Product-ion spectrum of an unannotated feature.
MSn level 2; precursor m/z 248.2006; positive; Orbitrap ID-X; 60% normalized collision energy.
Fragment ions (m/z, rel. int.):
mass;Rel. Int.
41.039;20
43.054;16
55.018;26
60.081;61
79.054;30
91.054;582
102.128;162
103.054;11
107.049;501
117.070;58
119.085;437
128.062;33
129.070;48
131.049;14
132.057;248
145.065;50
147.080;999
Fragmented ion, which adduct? [M+H]+
Q: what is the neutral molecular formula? C16H25NO
Substructures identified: phenol, tertiary amine, benzene ring
Suggested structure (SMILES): CCCN(CCC)C1CCc2cccc(O)c2C1
What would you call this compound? 8-OH-Dpat
